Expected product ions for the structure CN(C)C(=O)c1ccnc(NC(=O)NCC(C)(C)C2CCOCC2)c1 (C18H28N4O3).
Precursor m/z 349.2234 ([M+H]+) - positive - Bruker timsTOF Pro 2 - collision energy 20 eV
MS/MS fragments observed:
strong (>30%): 349.224 [C18H29N4O3+] 192.077 [C9H10N3O2+] 166.098 [C8H12N3O+]
medium (5-30%): 158.155 [C9H20NO+] 141.128 [C9H17O+]
Ion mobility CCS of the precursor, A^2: 197.3
